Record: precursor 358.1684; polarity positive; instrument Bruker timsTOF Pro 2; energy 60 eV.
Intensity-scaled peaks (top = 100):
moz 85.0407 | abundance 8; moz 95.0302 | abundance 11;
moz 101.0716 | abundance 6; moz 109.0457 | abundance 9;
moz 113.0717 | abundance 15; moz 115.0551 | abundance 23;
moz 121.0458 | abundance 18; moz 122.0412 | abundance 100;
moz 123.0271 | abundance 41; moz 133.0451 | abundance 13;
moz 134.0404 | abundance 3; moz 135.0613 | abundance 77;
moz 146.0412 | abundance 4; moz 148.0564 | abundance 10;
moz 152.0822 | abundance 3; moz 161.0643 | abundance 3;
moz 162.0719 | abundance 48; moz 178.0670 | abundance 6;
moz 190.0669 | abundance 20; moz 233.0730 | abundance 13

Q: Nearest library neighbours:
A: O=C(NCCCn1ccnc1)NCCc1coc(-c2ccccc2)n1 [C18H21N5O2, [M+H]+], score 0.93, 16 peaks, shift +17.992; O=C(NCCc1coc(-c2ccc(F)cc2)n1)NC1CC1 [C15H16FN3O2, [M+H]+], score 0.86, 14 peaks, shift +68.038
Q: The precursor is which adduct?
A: [M+H]+
Q: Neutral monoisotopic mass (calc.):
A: 357.1601
Q: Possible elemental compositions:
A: C18H20FN5O2 (+2.9 ppm), C14H29Cl2N3O3 (+7.1 ppm), C13H18F3N9 (-7.3 ppm); 53 CHNOPSFCl formulas within 10 ppm
Q: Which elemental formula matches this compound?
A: C18H20FN5O2
Q: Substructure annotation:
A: urea; benzene ring; imidazole; aryl fluoride
Q: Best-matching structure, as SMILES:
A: O=C(NCCCn1ccnc1)NCCc1coc(-c2ccc(F)cc2)n1
